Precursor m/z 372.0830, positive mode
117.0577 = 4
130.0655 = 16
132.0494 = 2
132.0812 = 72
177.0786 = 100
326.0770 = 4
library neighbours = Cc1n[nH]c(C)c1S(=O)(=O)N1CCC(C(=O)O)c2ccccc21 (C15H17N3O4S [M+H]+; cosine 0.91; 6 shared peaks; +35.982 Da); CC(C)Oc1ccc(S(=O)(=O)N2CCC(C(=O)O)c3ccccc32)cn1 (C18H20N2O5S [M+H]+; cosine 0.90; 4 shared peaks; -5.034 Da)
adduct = [M+H]+
formula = C15H15F2N3O4S
neutral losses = CH2O2 (formic acid (or H2O + CO)) to 326.0770
smiles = O=C(O)C1CCN(S(=O)(=O)c2cnn(CC(F)F)c2)c2ccccc21
name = 1-{[1-(2,2-difluoroethyl)-1H-pyrazol-4-yl]sulfonyl}-1,2,3,4-tetrahydroquinoline-4-carboxylic acid
instrument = Bruker timsTOF Pro 2
collision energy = stepped 20/40/60 eV
ccs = 184.7
